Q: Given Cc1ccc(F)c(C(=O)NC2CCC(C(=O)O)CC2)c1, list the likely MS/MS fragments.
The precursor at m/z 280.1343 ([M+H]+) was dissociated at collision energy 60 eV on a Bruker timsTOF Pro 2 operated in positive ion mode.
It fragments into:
77.039 : 2
79.055 : 5
81.071 : 7
83.030 : 27
89.040 : 3
109.046 : 100
111.062 : 3
137.041 : 42
Ion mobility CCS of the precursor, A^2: 162.5
